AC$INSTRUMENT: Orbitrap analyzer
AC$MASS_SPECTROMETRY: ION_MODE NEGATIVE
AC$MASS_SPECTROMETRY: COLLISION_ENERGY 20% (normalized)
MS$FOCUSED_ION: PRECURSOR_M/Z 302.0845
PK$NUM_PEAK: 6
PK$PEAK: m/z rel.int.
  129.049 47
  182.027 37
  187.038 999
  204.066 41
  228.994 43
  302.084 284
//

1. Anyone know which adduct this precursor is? [M-H]-
2. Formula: C16H17NO3S
3. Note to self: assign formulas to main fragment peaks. 204.066 C11H10NO3-; 187.038 C11H7O3-; 182.027 C8H8NO2S-
4. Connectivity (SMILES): O=C(Cc1ccsc1)NCC(O)c1ccc2c(c1)CCO2
